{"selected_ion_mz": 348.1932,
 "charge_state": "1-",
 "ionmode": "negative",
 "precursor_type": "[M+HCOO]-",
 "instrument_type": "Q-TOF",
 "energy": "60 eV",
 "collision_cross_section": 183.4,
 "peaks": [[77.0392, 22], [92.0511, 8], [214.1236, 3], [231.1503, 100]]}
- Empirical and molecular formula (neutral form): C17H25N3O2
- Assigned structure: c1ccccc1C(C)NC(=O)C1(NC(=O)NCC)CCCC1
